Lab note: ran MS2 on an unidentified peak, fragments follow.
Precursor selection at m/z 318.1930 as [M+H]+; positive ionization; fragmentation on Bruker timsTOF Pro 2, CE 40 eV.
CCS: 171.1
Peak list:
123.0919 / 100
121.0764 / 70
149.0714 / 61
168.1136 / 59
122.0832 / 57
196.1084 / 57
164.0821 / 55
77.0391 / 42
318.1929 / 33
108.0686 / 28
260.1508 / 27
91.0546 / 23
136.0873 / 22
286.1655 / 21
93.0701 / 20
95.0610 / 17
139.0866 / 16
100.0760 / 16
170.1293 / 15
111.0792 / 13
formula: C16H23N5O2
smiles: CCc1nnc(C)cc1C(=O)Nc1c(C)nn(CCOC)c1C
